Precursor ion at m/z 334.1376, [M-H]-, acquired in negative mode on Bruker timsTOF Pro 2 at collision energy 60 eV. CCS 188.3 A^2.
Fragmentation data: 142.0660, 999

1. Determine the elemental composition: C17H19F2N3O2
2. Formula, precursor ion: C17H18F2N3O2-
3. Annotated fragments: 142.0660 C10H8N-
4. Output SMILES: O=C(NCCc1ccc2ccccc2n1)N1CC(F)(F)CC1CO
